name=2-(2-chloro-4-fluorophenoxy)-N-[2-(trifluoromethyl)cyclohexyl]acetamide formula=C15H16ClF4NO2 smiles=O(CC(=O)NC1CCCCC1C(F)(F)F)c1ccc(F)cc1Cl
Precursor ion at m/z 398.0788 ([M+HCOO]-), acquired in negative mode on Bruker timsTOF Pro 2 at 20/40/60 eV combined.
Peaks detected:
strong (>30%): 144.987 352.075
medium (5-30%): 109.011 352.081
Collision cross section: 180.7
